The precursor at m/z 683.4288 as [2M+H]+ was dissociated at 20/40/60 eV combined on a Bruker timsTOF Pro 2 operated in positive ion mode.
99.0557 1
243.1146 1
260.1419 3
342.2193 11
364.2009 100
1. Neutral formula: C20H27N3O2
2. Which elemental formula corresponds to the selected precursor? C40H55N6O4+
3. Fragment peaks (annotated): 342.2193 C20H28N3O2+
4. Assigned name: N-cyclohexyl-2-{5-[2-(2-methylphenyl)propyl]-1,2,4-oxadiazol-3-yl}acetamide
5. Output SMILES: C(C)(Cc1nc(CC(=O)NC2CCCCC2)no1)c1ccccc1C
